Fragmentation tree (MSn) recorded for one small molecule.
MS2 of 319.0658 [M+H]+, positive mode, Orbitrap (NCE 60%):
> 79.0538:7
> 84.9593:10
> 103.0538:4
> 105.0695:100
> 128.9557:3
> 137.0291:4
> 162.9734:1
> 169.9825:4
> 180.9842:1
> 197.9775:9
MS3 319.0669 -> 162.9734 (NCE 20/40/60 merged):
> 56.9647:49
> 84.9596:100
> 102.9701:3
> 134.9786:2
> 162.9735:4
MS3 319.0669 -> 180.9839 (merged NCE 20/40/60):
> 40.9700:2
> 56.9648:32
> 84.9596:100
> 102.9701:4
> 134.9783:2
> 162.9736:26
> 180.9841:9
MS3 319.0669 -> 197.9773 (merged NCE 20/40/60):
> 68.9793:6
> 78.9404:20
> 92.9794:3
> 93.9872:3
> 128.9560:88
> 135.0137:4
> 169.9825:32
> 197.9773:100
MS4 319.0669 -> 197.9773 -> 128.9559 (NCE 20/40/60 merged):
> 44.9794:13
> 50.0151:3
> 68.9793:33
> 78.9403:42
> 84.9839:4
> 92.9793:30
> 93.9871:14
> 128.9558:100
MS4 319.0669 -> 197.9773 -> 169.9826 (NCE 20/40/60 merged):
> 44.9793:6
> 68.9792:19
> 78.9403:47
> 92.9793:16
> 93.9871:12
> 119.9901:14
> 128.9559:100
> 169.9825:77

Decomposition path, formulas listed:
C16H16ClN2OS+ -(C8H11N)-> C8H5ClNOS+ -(CO)-> C7H5ClNS+
Formula	C16H15ClN2OS
Smiles	Cc1ccc(CNC(=O)c2cc3sc(Cl)cc3n2C)cc1
Name	GNF-Pf-3298
